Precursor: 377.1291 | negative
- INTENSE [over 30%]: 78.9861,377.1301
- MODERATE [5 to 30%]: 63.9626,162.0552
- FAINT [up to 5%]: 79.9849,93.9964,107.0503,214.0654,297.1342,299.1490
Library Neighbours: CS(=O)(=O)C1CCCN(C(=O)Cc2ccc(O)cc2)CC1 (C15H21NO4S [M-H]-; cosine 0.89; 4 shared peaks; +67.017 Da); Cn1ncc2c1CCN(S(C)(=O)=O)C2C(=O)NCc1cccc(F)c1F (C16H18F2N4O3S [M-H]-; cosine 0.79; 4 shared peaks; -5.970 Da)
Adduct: [M-H]-
Candidate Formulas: C17H22N4O4S (+0.5 ppm), C12H29Cl2N4O3P (+2.5 ppm), C18H15FN8O (+2.9 ppm), C19H26Cl2F2O (+9.3 ppm); 122 CHNOPSFCl formulas within 10 ppm
Formula: C17H22N4O4S
Fragments: 162.0552 C9H8NO2-; 107.0503 C7H7O-; 78.9861 CH3O2S-; 63.9626 O2S-
Groups: amide, phenol, sulfonamide, benzene ring, pyrazole
Smiles: Cn1ncc2c1CCN(S(C)(=O)=O)C2C(=O)NCCc1cccc(O)c1
Name: N-[2-(3-hydroxyphenyl)ethyl]-5-methanesulfonyl-1-methyl-1H,4H,5H,6H,7H-pyrazolo[4,3-c]pyridine-4-carboxamide
Instrument: Bruker timsTOF Pro 2
Collision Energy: 20/40/60 eV combined
Ccs: 179.2
